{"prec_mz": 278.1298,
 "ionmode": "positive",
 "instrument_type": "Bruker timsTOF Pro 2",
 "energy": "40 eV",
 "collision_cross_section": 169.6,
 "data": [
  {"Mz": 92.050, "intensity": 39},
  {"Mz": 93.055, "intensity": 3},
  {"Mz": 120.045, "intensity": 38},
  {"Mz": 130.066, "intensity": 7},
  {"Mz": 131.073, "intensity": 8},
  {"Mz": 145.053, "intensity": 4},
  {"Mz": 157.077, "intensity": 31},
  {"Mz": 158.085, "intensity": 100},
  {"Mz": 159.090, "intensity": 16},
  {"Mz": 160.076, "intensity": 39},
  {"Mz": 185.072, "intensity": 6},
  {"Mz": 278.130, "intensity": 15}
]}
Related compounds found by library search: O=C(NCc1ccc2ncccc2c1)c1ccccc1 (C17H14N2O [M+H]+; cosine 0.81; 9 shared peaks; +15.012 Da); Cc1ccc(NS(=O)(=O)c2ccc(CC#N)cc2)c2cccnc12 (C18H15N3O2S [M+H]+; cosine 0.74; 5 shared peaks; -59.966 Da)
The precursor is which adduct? [M+H]+
Best-fit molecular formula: C17H15N3O
Determine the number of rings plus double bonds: 12
Suggested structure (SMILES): Cc1ccc(C(=O)Nc2ccc(C)c3ncccc23)cn1
Compound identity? 6-methyl-N-(8-methylquinolin-5-yl)pyridine-3-carboxamide
